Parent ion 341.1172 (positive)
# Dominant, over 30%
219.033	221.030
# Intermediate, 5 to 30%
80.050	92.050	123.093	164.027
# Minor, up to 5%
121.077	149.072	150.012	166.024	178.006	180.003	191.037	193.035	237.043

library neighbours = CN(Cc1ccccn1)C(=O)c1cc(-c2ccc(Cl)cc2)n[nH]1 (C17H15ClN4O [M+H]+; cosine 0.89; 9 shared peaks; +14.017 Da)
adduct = [M+H]+
candidate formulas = C18H17ClN4O (+2.5 ppm), C12H19ClF2N4O3 (-4.3 ppm), C13H17FN6O2S (-5.4 ppm), C11H14ClFN10 (+7.0 ppm), C18H22F2S2 (-9.3 ppm); 83 CHNOPSFCl formulas within 10 ppm
formula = C18H17ClN4O
fragments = 219.033 C11H8ClN2O+; 123.093 C7H11N2+; 92.050 C6H6N+
smiles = Cc1[nH]c(-c2cccc(Cl)c2)nc1C(=O)N(C)Cc1ccccn1
instrument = Bruker timsTOF Pro 2
collision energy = 40 eV
ccs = 179.1
